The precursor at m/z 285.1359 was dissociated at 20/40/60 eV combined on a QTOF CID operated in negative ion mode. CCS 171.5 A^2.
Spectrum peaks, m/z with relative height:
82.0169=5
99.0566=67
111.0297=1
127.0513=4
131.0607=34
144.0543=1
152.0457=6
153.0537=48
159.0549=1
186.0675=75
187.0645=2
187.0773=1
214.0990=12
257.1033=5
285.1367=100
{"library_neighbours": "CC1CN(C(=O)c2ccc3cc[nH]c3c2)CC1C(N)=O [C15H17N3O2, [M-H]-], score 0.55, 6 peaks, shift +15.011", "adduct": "[M-H]-", "neutral_mass": "286.1430", "formula": "C15H18N4O2", "precursor_ion": "C15H17N4O2-", "smiles": "CCNC(=O)Cc1nc(C2(c3ccncc3)CCC2)no1"}
